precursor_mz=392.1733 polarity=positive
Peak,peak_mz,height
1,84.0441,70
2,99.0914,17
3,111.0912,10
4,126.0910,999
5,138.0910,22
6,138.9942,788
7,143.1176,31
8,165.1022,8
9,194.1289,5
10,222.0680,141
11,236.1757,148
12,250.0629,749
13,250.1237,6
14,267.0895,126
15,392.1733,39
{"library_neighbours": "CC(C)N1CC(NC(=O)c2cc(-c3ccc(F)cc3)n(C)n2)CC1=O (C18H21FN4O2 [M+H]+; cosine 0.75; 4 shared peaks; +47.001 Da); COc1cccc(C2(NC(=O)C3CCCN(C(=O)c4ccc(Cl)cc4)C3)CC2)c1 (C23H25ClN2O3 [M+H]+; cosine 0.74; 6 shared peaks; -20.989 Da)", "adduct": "[M+H]+", "candidate_formulas": "C18H28ClF2N3S (-0.1 ppm), C20H26ClN3O3 (-0.6 ppm), C18H22FN5O4 (+1.1 ppm), C13H31ClFN5OS2 (+4.5 ppm); 50 CHNOPSFCl formulas within 5 ppm", "formula": "C20H26ClN3O3", "smiles": "CC(C)N1CC(NC(=O)C2CCCN(C(=O)c3ccc(Cl)cc3)C2)CC1=O", "instrument": "Orbitrap ID-X", "collision_energy": "NCE 30"}
